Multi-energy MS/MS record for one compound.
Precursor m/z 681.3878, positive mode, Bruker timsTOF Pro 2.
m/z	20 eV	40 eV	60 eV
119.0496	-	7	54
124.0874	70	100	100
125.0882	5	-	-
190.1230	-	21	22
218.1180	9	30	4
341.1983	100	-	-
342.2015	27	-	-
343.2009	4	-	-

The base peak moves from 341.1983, C19H25N4O2+, at the lowest energy to 124.0874, C6H10N3+, at the highest.
Question: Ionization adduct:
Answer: [2M+H]+
Question: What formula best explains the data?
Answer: C19H24N4O2
Question: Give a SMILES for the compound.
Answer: c1n[nH]c2c1CN(C(=O)C(NC(=O)c1ccccc1C)C(C)C)CC2
